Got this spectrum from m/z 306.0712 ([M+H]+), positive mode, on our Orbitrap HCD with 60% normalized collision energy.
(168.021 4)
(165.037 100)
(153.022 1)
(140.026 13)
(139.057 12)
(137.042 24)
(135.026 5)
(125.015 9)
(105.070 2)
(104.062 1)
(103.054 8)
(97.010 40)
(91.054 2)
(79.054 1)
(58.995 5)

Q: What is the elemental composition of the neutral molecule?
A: C16H16ClNOS
Q: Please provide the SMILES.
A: Cc1ccc(Cl)cc1NC(=O)c1csc2c1CCCC2
